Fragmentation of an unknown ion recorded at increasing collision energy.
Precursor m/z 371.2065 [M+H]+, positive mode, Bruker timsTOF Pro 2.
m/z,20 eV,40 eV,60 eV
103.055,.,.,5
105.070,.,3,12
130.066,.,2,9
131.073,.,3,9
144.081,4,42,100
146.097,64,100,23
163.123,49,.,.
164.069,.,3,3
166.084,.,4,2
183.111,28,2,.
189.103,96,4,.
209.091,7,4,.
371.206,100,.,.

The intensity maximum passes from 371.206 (C18H26F3N4O+) at low energy to 144.081 (C10H10N+) at high energy.
1. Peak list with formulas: 189.103 C11H13N2O+, 183.111 C7H14F3N2+, 163.123 C10H15N2+, 146.097 C10H12N+, 144.081 C10H10N+, 105.070 C8H9+
2. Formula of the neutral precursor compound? C18H25F3N4O
3. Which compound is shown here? 1-(2-methyl-1,2,3,4-tetrahydroisoquinolin-4-yl)-3-{[1-(2,2,2-trifluoroethyl)pyrrolidin-3-yl]methyl}urea
4. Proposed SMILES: FC(F)(F)CN1CCC(CNC(=O)NC2CN(C)Cc3ccccc32)C1
